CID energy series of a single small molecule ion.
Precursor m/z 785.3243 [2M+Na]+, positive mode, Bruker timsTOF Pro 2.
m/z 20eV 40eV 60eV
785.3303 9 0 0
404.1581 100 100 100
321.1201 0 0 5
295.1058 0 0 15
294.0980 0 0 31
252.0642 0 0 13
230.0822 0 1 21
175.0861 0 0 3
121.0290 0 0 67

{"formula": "C21H23N3O4", "smiles": "Cc1cc(C2CCCN2C(=O)c2ccc(OCc3c(C)noc3C)cc2)no1", "name": "3-(1-{4-[(3,5-dimethyl-1,2-oxazol-4-yl)methoxy]benzoyl}pyrrolidin-2-yl)-5-methyl-1,2-oxazole"}
